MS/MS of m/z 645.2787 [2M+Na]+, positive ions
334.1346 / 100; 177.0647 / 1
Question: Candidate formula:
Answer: C15H19F2N3O2
Question: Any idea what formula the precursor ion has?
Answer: C30H38F4N6NaO4+
Question: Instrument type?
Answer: Bruker timsTOF Pro 2
Question: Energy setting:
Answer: 40 eV
Question: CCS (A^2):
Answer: 241.0
